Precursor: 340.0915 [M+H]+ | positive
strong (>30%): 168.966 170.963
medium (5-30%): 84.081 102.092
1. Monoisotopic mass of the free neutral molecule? 339.0834
2. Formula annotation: C16H22BrNO2
3. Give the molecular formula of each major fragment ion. 168.966 C7H6Br+, 102.092 C5H12NO+, 84.081 C5H10N+
4. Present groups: amide; alcohol; benzene ring; piperidine; aryl bromide
5. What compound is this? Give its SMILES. C(CC)(Cc1cccc(Br)c1)C(=O)N1CCC(O)CC1
6. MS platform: Bruker timsTOF Pro 2
7. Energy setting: 40 eV
8. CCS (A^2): 167.3
